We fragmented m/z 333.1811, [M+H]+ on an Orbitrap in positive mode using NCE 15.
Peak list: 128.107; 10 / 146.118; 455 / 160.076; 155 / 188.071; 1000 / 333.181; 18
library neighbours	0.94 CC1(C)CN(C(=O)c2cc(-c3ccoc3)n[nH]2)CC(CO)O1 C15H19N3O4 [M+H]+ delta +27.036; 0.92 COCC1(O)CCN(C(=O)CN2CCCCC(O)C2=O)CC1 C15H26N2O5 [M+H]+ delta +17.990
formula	C18H24N2O4
precursor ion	C18H25N2O4+
smiles	c1cccc2c1CCC(=O)N2CC(=O)N1CCC(O)(COC)CC1
